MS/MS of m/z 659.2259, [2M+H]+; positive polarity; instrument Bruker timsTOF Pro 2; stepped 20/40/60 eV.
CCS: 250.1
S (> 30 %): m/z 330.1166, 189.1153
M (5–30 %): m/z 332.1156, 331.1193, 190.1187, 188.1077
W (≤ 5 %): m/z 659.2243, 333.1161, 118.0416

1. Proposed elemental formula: C18H19NO3S
2. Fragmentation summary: 330.1166 C18H20NO3S+, 189.1153 C12H15NO+, 188.1077 C12H14NO+
3. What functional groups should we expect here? amide, sulfone, benzene ring, pyrrolidine
4. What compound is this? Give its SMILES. O=C(c1ccc(CS(=O)(=O)c2ccccc2)cc1)N1CCCC1
